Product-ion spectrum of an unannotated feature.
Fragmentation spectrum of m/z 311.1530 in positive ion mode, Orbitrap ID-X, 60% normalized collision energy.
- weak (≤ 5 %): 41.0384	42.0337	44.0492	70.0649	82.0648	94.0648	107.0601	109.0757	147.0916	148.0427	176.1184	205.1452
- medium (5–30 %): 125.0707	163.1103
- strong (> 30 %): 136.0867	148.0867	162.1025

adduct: [M+H]+
formula: C14H22N4O2S
smiles: Cc1cc(C)nc(N2CC(CN(C)S(=O)(=O)C3CC3)C2)n1
